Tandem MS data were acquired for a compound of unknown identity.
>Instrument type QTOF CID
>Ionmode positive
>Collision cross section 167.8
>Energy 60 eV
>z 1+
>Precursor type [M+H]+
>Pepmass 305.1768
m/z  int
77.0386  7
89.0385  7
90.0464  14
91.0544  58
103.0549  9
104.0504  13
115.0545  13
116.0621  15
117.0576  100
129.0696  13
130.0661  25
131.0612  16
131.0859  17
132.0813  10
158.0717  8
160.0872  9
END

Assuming [M+H]+, what neutral mass results? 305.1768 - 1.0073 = 304.1695 Da.
Filtering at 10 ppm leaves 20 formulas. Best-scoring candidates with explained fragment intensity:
C16H21FN4O -1.4 ppm, 100%
C19H20N4 +2.4 ppm, 100%
C18H25ClN2 -3.6 ppm, 95%
C9H18F2N10 +3.7 ppm, 78%
C16H24N4S -8.7 ppm, 100%
Tie-break: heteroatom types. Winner C19H20N4 (+2.4 ppm, RDBE 12); runner-up C16H24N4S needs more element kinds.
Observed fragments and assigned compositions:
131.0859 C10H11+, loss of C9H10N4
131.0612 C8H7N2+, loss of C11H14N2
130.0661 C9H8N+, loss of C10H13N3
129.0696 C10H9+, loss of C9H12N4
117.0576 C8H7N+, loss of C11H14N3
116.0621 C9H8+, loss of C10H13N4
115.0545 C9H7+, loss of C10H14N4
91.0544 C7H7+, loss of C12H14N4; benzyl/tropylium
90.0464 C7H6+, loss of C12H15N4
Each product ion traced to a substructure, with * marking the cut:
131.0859 *C1CCc2ccccc2C1
129.0696 *C1CCc2ccccc2C1
116.0621 *CCc1ccccc1C*
115.0545 *CCc1ccccc1C*
Confirmed: c1ccncc1-c1n[nH]cc1CNC1CCc2ccccc2C1 (C19H20N4).
FYI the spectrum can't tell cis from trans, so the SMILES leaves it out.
